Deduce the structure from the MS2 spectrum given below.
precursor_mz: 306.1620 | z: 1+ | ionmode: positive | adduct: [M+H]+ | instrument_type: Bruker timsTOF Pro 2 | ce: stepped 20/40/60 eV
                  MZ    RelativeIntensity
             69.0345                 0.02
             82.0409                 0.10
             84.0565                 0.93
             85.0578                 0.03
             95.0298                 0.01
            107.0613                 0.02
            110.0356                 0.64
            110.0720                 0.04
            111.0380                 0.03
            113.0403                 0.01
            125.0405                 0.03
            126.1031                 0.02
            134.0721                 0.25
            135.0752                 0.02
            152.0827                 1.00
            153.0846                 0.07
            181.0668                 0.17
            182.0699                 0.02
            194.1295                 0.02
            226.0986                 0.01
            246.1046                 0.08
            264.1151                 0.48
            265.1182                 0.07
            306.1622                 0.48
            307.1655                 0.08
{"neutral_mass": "305.1540", "precursor_ion": "C16H21FN3O2+", "fragments": "264.1151 C13H15FN3O2+, 246.1046 C13H13FN3O+", "formula": "C16H20FN3O2", "rdbe": "8", "groups": "amide, tertiary amine, nitrile, benzene ring, morpholine, aryl fluoride", "smiles": "Fc1cccc(C(C(=O)NCC(C)C#N)N2CCOCC2)c1"}
